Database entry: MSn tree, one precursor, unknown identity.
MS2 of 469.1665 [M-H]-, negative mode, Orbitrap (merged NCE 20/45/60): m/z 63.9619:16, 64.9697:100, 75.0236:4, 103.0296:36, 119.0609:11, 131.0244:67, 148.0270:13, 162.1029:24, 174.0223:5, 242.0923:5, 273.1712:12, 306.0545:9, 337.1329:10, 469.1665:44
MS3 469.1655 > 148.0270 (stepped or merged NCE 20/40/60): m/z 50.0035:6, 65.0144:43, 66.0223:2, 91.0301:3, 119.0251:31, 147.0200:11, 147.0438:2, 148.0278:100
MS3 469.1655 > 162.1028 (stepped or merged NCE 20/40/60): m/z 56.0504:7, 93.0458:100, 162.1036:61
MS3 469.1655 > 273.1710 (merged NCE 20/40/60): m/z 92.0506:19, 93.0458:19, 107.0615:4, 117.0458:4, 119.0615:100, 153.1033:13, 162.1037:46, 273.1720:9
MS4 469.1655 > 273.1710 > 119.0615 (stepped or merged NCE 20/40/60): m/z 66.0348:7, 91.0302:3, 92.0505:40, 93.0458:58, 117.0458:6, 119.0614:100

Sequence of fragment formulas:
C22H25N6O4S- -(C13H13N3O4S)-> C9H12N3-
1. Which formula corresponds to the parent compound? C22H26N6O4S
2. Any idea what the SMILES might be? O=C(C1CCN(S(=O)(=O)c2ccc(-c3ccn[nH]3)o2)CC1)N1CCN(c2ccccn2)CC1
3. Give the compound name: 1-(1-{[5-(1H-PYRAZOL-5-YL)FURAN-2-YL]SULFONYL}PIPERIDINE-4-CARBONYL)-4-(PYRIDIN-2-YL)PIPERAZINE
